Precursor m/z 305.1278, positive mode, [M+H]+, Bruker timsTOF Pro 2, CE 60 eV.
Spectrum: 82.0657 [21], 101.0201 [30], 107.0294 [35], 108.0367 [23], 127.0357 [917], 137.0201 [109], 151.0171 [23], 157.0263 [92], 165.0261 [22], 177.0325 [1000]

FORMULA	C14H16F4N2O
SMILES	CC1CN(Cc2ccc(F)c(C(F)(F)F)c2)CC1C(N)=O
